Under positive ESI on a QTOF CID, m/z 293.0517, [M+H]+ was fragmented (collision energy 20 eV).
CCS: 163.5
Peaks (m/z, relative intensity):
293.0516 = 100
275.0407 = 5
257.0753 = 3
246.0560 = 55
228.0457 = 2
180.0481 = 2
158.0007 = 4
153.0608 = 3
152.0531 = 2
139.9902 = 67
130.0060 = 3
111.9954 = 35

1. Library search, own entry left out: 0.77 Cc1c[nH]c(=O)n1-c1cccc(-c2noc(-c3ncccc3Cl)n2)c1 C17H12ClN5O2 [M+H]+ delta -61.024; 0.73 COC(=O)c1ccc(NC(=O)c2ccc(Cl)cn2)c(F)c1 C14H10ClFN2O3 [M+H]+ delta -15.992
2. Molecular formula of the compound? C14H13ClN2OS
3. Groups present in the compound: amide; thioether; benzene ring; pyridine; aryl chloride
4. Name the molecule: 4-chloro-N-methyl-N-[3-(methylsulfanyl)phenyl]pyridine-2-carboxamide
5. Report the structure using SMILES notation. CSc1cccc(N(C)C(=O)c2cc(Cl)ccn2)c1
